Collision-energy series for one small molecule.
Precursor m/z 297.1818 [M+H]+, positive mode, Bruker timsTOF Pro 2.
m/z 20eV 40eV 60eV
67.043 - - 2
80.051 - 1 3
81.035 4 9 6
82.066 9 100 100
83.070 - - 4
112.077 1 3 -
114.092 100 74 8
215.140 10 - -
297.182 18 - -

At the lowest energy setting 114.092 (C6H12NO+) is the base peak; at the highest, 82.066 (C5H8N+) is.
MS2 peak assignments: 114.092 C6H12NO+, 82.066 C5H8N+. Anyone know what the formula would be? C15H24N2O4. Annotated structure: COCCN(Cc1ccco1)C(=O)C1CC(OC)CN1C.
